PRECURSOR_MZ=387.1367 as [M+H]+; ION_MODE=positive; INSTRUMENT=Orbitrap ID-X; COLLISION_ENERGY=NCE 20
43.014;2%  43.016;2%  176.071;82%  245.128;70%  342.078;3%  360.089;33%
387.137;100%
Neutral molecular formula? C20H22N2O4S
Functional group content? amide, sulfone, benzene ring
Structure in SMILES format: c1cccc(S(=O)(=O)C2CC(NC(=O)c3cccc(C(=O)N(C)C)c3)C2)c1
